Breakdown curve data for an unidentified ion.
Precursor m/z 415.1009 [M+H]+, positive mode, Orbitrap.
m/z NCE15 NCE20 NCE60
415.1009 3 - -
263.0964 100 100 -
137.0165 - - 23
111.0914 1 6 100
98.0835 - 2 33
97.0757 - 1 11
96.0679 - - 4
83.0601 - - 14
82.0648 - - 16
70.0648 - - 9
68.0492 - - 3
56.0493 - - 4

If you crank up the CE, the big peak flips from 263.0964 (C12H15N4OS+) to 111.0914 (C6H11N2+).
1. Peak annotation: 263.0964 C12H15N4OS+, 137.0165 C6H5N2S+, 111.0914 C6H11N2+, 98.0835 C5H10N2+, 97.0757 C5H9N2+, 83.0601 C4H7N2+, 82.0648 C5H8N+
2. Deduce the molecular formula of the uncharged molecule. C18H18N6O2S2
3. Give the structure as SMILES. c1cscc1-c1noc(CN2CCN(Cc3nc(-c4ccsc4)no3)CC2)n1
